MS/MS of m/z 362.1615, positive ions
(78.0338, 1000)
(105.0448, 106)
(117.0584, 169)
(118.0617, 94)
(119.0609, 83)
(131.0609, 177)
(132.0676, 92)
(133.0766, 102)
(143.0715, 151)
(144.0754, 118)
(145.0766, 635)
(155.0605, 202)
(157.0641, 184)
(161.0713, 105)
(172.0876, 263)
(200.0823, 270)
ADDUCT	[M+H]+
FORMULA	C20H19N5O2
FRAGMENTS	200.0823 C11H10N3O+; 172.0876 C10H10N3+; 155.0605 C10H7N2+; 145.0766 C9H9N2+; 131.0609 C8H7N2+; 117.0584 C8H7N+; 105.0448 C6H5N2+; 78.0338 C5H4N+
SMILES	CCc1nc2cc(NC(=O)c3cnn(-c4ccccn4)c3CC)ccc2o1
NAME	5-ethyl-N-(2-ethyl-1,3-benzoxazol-5-yl)-1-(pyridin-2-yl)-1H-pyrazole-4-carboxamide
INSTRUMENT	Bruker timsTOF Pro 2
COLLISION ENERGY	60 eV
CCS	196.8
